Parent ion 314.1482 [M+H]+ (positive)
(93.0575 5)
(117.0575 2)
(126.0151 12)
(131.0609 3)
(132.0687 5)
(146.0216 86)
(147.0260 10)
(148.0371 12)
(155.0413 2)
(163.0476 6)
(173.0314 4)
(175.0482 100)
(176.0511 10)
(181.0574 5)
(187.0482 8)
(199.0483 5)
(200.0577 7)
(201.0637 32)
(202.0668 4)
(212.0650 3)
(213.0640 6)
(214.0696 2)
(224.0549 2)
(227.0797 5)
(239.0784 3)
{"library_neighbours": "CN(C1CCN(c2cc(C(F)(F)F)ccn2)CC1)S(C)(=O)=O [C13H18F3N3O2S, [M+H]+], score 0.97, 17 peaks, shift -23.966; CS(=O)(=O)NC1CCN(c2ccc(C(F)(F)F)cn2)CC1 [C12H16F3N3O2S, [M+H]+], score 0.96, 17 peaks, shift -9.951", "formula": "C15H18F3N3O", "precursor_ion": "C15H19F3N3O+", "fragments": "201.0637 C9H8F3N2+; 175.0482 C7H6F3N2+; 148.0371 C6H5F3N+; 146.0216 C6H3F3N+; 126.0151 C6H2F2N+", "smiles": "O=C(NC1CC1)C1CCN(c2cc(C(F)(F)F)ccn2)CC1", "instrument": "Bruker timsTOF Pro 2", "collision_energy": "60 eV", "ccs": "169.9"}
